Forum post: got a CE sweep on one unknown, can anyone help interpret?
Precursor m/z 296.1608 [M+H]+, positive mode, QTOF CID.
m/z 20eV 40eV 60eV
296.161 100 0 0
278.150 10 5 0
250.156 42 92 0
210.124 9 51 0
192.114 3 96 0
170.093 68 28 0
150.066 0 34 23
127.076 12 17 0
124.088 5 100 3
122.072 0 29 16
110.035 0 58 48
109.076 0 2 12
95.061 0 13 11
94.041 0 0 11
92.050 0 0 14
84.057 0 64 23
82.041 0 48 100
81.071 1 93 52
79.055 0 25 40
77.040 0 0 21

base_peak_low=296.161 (C14H22N3O4+); base_peak_high=82.041 (C3H4N3+)
fragments	278.150 C14H20N3O3+; 250.156 C13H20N3O2+; 210.124 C10H16N3O2+; 192.114 C10H14N3O+; 170.093 C7H12N3O2+; 150.066 C7H8N3O+; 127.076 C7H11O2+; 124.088 C6H10N3+
formula	C14H21N3O4
name	2-methyl-2-[4-(2-methyloxane-4-amido)-1H-pyrazol-1-yl]propanoic acid
smiles	CC1CC(C(=O)Nc2cnn(C(C)(C)C(=O)O)c2)CCO1
